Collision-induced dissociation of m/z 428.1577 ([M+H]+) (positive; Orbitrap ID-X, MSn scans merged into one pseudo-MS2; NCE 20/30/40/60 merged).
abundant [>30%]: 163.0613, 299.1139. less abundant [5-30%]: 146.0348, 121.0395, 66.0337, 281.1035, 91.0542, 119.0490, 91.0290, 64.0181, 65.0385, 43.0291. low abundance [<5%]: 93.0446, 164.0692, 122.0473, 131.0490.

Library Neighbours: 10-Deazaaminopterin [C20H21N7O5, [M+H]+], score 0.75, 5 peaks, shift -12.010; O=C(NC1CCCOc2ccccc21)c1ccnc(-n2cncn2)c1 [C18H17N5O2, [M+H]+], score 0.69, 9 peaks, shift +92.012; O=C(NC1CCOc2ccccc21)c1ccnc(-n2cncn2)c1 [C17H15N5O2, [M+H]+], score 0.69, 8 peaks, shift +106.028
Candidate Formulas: C20H21N5O6 (+2.9 ppm), C20H21F4N3O3 (-3.5 ppm), C14H28F3NO8S (+3.9 ppm), C12H25N7O8S (+4.4 ppm), C22H26N3O2PS (+4.9 ppm); 89 CHNOPSFCl formulas within 5 ppm
Formula: C20H21N5O6
Precursor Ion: C20H22N5O6+
Fragments: 163.0613 C7H7N4O+, 146.0348 C7H4N3O+, 121.0395 C6H5N2O+
Diagnostic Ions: 91.0542 = benzyl/tropylium
Smiles: NC1=NC(=O)C2C(CCc3ccc(C(=O)NC(CCC(=O)O)C(=O)O)cc3)=CN=C2N1
Name: Pemetrexed (disodium hemipenta
